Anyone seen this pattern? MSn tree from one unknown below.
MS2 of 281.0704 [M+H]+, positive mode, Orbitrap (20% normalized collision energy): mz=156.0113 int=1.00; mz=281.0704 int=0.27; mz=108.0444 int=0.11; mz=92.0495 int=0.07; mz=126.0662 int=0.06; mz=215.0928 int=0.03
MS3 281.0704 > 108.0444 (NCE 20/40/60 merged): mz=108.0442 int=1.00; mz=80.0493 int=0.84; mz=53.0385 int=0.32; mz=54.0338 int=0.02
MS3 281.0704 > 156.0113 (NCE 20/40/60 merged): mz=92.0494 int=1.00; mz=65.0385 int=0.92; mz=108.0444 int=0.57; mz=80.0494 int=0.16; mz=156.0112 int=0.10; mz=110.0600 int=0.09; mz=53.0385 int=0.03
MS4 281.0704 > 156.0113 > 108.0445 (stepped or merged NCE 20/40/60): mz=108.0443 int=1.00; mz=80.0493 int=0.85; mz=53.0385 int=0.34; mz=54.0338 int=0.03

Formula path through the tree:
C11H13N4O3S+ -(C5H7N3O)-> C6H6NO2S+ -(OS)-> C6H6NO+
FORMULA	C11H12N4O3S
SMILES	COc1nccnc1NS(=O)(=O)c1ccc(N)cc1
NAME	Sulfalene
